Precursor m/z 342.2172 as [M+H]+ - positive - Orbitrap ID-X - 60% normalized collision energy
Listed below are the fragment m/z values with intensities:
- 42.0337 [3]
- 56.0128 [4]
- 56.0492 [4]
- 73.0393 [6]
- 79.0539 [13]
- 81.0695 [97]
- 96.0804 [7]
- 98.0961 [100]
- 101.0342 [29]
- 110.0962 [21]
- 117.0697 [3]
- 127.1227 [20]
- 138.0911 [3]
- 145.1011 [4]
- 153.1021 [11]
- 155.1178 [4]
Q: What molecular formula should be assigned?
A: C20H27N3O2
Q: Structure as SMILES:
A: CC1(CNC(=O)N2CC(=O)NC3CCCCC32)Cc2ccccc2C1
